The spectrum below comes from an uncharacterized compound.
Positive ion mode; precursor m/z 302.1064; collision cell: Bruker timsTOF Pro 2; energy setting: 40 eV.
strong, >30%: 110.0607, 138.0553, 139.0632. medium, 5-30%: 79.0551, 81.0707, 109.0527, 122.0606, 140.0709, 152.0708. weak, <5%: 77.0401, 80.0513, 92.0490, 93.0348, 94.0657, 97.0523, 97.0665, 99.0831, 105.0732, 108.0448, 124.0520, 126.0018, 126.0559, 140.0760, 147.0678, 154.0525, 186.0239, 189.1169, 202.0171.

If [M+H]+ is correct, the neutral compound is 302.1064 - 1.0073 = 301.0991 Da.
Of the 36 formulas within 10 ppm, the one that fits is C13H19NO5S (+2.4 ppm, RDBE 5).
Fragment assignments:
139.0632 C7H9NO2+, loss of C6H11O3S
138.0553 C7H8NO2+, loss of C6H12O3S
110.0607 C6H8NO+, loss of C7H12O4S
109.0527 C6H7NO+, loss of C7H13O4S
81.0707 C6H9+, loss of C7H11NO5S
Assign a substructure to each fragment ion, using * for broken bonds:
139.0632 *Nc1cc(O)cc(OC)c1
138.0553 *Nc1cc(O)cc(OC)c1
110.0607 *Nc1cc(*)cc(O)c1
109.0527 *Nc1cc(*)cc(O)c1
Compound: N-(3-hydroxy-5-methoxyphenyl)-1-(oxan-2-yl)methanesulfonamide. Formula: C13H19NO5S. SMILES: COc1cc(O)cc(NS(=O)(=O)CC2CCCCO2)c1.
